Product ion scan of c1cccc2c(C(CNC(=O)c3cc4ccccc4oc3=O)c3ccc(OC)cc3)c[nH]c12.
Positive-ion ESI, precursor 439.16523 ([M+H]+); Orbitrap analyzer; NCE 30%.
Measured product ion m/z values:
mz_values = [133.06480,149.08356,151.07533,173.02367,191.03383,214.05000,279.10181,304.09714,313.09741,322.10764]
intensity_values = [21,25,25,80,1000,84,100,389,22,535]
ion = ["C9H9O+","C9H11NO+","","C10H5O3+","","C12H8NO3+","","C19H14NO3+","C20H13N2O2+","C19H16NO4+"]
